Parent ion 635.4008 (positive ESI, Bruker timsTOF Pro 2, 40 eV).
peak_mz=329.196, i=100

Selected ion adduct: [2M+Na]+. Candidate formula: C16H26N4O2. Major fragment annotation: 329.196 C16H26N4NaO2+.
